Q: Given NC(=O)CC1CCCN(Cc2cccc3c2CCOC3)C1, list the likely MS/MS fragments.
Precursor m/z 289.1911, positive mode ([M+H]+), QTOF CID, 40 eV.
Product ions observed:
(91.0549) 8 [C7H7+] / (96.0811) 3 [C6H10N+] / (115.0551) 20 [C9H7+] / (117.0706) 100 [C9H9+] / (119.0860) 3 [C9H11+] /
(147.0810) 20 [C10H11O+]
CCS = 170.7
